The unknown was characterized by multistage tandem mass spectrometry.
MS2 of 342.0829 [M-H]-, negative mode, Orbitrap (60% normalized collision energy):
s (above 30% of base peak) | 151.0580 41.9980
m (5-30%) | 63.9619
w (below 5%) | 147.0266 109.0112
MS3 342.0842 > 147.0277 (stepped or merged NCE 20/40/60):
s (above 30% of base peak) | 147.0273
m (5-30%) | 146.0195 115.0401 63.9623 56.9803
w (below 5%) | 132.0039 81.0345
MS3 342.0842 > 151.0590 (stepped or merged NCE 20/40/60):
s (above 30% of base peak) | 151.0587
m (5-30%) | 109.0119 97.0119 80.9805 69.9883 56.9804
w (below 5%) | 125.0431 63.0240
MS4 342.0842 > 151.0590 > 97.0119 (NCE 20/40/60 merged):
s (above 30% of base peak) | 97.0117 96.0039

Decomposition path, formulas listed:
C15H20NO4S2- -(C6H13NO4S)-> C9H7S-
C15H20NO4S2- -(C6H9NO4S)-> C9H11S- -(C4H6)-> C5H5S-
Proposed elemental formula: C15H21NO4S2. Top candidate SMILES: CC1CCc2sc(C(=O)NS(=O)(=O)CC3CCCO3)cc2C1.
